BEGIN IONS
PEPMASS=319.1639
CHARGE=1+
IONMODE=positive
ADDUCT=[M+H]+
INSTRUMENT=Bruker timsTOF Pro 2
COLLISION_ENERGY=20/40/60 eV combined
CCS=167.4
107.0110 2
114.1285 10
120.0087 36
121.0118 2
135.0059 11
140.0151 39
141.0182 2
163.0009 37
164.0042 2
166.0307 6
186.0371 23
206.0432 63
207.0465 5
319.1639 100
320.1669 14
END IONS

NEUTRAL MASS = 318.1555
FORMULA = C15H21F3N2O2
FRAGMENTS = 206.0432 C8H7F3NO2+; 186.0371 C8H6F2NO2+; 163.0009 C6H2F3O2+; 140.0151 C6H3FNO2+; 120.0087 C6H2NO2+
GROUPS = amide; tertiary amine; piperidine; furan; trifluoromethyl
SMILES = CCC1CCCCN1CCNC(=O)c1ccoc1C(F)(F)F
NAME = N-[2-(2-ethylpiperidin-1-yl)ethyl]-2-(trifluoromethyl)furan-3-carboxamide
